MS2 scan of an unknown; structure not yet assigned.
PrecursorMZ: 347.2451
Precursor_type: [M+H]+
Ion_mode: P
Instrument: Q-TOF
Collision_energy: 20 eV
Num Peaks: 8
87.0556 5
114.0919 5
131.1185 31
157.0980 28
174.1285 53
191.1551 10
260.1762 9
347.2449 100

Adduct [M+H]+ -> M = 347.2451 - 1.0073 = 346.2378 Da
For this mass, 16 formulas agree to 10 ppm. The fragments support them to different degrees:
C16H31FN4O3 -0.6 ppm, 49%
C17H35N2O3P -2.0 ppm, 49%
C18H35ClN2O2 -2.5 ppm, 49%
C19H30N4O2 +2.7 ppm, 94%
C19H30N4O2 is favoured by the fragmentation data (+2.7 ppm; RDBE 7).
Main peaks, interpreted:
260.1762 C15H22N3O+, loss of morpholine (C4H9NO)
191.1551 C12H19N2+, loss of C7H12N2O2
174.1285 C12H16N+, loss of C7H15N3O2
157.0980 C7H13N2O2+, loss of C12H18N2
131.1185 C6H15N2O+, loss of C13H16N2O
114.0919 C6H12NO+, loss of C13H19N3O
87.0556 C3H7N2O+, loss of C16H24N2O
Substructures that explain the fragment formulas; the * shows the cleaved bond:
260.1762 *CCNC(=O)NC(C)c1cccc(N2CCCC2)c1
191.1551 *NC(C)c1cccc(N2CCCC2)c1
174.1285 *C(C)c1cccc(N2CCCC2)c1
157.0980 *C(=O)NCCN1CCOCC1
Verdict: 3-[2-(morpholin-4-yl)ethyl]-1-{1-[3-(pyrrolidin-1-yl)phenyl]ethyl}urea, formula C19H30N4O2, SMILES CC(NC(=O)NCCN1CCOCC1)c1cccc(N2CCCC2)c1.
